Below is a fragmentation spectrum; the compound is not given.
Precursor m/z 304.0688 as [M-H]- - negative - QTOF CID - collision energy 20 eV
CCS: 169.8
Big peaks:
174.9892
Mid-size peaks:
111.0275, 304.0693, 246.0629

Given [M-H]-, one obtains M = 304.0688 + 1.0073 = 305.0761 Da.
Accurate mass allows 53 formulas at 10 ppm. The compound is C12H19NO4S2 (+1.7 ppm, 4 rings plus double bonds).
Assigned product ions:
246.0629 C10H16NO2S2-, loss of C2H2O2
174.9892 C6H7O2S2-, loss of C6H11NO2
111.0275 C6H7S-, loss of C6H11NO4S
Substructures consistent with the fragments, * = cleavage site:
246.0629 *N(CC(C)C)S(=O)(=O)c1cc(C)sc1C
174.9892 *S(=O)(=O)c1cc(C)sc1C
111.0275 *c1cc(C)sc1C
Conclusion: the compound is Cc1cc(S(=O)(=O)N(CC(=O)O)CC(C)C)c(C)s1, formula C12H19NO4S2.
